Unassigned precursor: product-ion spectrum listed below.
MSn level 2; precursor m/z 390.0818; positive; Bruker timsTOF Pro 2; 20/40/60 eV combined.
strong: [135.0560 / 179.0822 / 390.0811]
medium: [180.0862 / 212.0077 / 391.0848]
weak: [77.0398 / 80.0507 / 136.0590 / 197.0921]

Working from [M+H]+: M = 390.0818 - 1.0073 = 389.0745 Da.
Elemental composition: C18H20BrN3O2, +1.6 ppm, RDBE 10.
Major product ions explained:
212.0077 C9H11BrN+, loss of C9H10N2O2
179.0822 C9H11N2O2+, loss of C9H10BrN
135.0560 C7H7N2O+, loss of C11H14BrNO
In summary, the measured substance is Brc1ccc2c(c1)CCN(C(=O)c1n[nH]c3c1CC(C)OC3C)C2, of composition C18H20BrN3O2.
